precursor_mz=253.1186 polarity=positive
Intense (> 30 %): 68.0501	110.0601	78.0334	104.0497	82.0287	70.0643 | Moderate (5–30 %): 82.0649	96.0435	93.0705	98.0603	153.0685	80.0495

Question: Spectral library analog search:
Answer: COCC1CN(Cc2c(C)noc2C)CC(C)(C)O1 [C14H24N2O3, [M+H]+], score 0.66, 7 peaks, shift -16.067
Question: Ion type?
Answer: [M+H]+
Question: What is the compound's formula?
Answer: C12H16N2O4
Question: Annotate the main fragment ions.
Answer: 110.0601 C6H8NO+, 98.0603 C5H8NO+, 96.0435 C5H6NO+, 82.0649 C5H8N+, 82.0287 C4H4NO+, 78.0334 C5H4N+, 70.0643 C4H8N+, 68.0501 C4H6N+
Question: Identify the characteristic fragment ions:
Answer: 70.0643 = pyrrolinium (proline/pyrrolidine immonium)
Question: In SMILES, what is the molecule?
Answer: Cc1noc(C)c1CC(=O)N1CCC(C(=O)O)C1
Question: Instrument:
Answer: Bruker timsTOF Pro 2
Question: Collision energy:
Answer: 60 eV
Question: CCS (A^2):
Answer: 156.8
